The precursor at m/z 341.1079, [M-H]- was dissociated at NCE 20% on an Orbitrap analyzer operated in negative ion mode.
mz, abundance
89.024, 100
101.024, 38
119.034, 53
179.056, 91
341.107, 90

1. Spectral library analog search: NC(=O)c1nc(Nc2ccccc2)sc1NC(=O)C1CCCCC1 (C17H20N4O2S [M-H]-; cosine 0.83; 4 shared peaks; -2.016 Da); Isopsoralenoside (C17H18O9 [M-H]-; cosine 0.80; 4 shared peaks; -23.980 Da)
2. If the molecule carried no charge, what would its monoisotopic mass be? 342.1162
3. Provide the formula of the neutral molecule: C12H22O11
4. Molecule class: Organooxygen compounds / Carbohydrates and carbohydrate conjugates
5. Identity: trehalose
6. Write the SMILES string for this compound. C1(CO)OC(OC2OC(CO)C(O)C(O)C2O)C(O)C(O)C1O
